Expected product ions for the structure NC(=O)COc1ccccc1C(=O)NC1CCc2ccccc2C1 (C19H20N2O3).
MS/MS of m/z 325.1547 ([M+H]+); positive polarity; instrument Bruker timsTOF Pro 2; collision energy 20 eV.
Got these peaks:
above 30% of base peak | 178.050, 325.156, 150.055, 121.029
5-30% | 280.134, 148.113, 131.086, 308.128, 195.076
Ion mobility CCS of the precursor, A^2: 178.9
